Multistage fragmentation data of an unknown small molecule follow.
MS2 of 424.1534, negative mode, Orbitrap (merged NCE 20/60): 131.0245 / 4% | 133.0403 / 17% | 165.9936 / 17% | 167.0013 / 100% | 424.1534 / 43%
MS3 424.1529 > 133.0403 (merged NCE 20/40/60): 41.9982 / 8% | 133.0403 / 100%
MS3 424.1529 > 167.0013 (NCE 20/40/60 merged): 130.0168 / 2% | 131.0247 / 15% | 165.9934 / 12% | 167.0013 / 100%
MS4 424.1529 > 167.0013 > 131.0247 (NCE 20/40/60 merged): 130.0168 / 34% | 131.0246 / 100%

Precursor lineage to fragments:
C22H23ClN5O2- -(C15H18ClN3O)-> C7H5N2O-
C22H23ClN5O2- -(C15H19N3O)-> C7H4ClN2O- -(ClH)-> C7H3N2O-
Which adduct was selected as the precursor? [M-H]-. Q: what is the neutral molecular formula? C22H24ClN5O2. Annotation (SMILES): O=c1[nH]c2ccccc2n1CCCN1CCC(n2c(=O)[nH]c3cc(Cl)ccc32)CC1. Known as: domperidone.
